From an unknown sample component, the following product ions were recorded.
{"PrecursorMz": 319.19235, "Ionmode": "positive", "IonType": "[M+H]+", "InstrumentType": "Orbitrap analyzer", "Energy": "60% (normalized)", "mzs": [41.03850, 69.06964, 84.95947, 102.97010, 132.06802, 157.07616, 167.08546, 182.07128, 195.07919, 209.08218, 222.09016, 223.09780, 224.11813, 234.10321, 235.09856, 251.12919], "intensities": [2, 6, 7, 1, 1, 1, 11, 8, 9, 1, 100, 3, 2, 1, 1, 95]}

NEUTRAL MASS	318.1844
FRAGMENTS	251.12919 C15H15N4+; 223.09780 C13H11N4+; 222.09016 C13H10N4+; 69.06964 C5H9+
FORMULA	C20H22N4
RDBE	12
GROUPS	nitrile, benzene ring, pyridine, imidazole
SMILES	CCCc1cc(NC2CCCC2)n2c(nc3ccccc32)c1C#N
